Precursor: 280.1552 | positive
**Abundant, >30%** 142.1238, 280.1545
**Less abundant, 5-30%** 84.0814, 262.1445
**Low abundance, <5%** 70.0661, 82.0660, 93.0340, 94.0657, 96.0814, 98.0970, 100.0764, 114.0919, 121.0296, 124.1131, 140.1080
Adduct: [M+H]+
Candidate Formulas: C12H22FNO5 (-1.0 ppm), C15H21NO4 (+3.1 ppm), C13H23F2NOS (+3.9 ppm), C10H19F2N5O2 (-9.9 ppm); 15 CHNOPSFCl formulas within 10 ppm
Formula: C15H21NO4
Fragments: 262.1445 C15H20NO3+; 142.1238 C8H16NO+; 84.0814 C5H10N+
Diagnostic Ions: 100.0764 = methylene-morpholinium
Smiles: CC1CN(CCOc2ccccc2C(=O)O)CC(C)O1
Name: 2-[2-(2,6-dimethylmorpholin-4-yl)ethoxy]benzoic acid
Instrument: Bruker timsTOF Pro 2
Collision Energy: 20/40/60 eV combined
